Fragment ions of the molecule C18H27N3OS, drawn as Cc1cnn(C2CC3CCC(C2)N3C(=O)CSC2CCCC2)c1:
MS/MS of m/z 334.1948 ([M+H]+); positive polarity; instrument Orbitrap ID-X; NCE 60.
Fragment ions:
67.054 (13), 68.049 (11), 69.070 (3), 91.054 (2), 93.069 (7), 110.096 (100)
